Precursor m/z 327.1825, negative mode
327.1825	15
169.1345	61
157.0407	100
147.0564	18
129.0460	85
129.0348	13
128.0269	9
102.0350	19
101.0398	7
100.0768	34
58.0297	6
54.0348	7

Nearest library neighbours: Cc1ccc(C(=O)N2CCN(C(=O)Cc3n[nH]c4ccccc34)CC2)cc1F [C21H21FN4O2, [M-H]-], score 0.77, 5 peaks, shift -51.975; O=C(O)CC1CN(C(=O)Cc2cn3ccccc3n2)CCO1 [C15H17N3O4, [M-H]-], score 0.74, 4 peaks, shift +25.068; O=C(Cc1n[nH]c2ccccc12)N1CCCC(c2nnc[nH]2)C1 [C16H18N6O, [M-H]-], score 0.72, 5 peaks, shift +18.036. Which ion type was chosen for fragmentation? [M-H]-. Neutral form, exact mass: 328.1899. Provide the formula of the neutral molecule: C18H24N4O2. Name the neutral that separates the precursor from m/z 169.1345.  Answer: C9H6N2O. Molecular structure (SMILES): CCCNC(=O)C1CCCN(C(=O)Cc2ccc3cn[nH]c3c2)C1. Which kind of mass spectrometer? Orbitrap ID-X, MSn scans merged into one pseudo-MS2. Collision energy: NCE 20/40/45/60 merged.
